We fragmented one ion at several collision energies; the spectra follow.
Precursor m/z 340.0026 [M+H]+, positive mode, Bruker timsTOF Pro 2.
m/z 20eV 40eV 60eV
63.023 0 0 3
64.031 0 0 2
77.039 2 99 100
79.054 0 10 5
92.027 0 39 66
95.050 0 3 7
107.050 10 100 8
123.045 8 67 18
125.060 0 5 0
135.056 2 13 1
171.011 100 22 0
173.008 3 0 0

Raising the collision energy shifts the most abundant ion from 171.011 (C7H7O3S+) to 77.039 (C6H5+).
Question: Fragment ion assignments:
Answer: 171.011 C7H7O3S+, 107.050 C7H7O+, 77.039 C6H5+
Question: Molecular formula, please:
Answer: C10H8F3N3O3S2
Question: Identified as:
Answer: 4-methoxy-N-[5-(trifluoromethyl)-1,3,4-thiadiazol-2-yl]benzene-1-sulfonamide
Question: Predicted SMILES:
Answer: COc1ccc(S(=O)(=O)Nc2nnc(C(F)(F)F)s2)cc1
